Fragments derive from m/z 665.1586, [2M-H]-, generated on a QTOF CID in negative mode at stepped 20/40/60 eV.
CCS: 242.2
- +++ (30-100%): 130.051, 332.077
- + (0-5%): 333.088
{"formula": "C14H14F3NO5", "smiles": "O=C(O)C1CN(C(=O)Cc2ccc(OC(F)(F)F)cc2)CCO1"}
